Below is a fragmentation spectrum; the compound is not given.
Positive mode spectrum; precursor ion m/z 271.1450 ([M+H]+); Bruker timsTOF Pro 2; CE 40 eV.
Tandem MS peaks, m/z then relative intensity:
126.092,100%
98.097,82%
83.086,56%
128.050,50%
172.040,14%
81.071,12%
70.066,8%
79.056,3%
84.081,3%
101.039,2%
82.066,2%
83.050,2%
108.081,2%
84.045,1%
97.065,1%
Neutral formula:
C16H18N2O2
Top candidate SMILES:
O=C(Oc1cccc2cccnc12)N1CCCCCC1
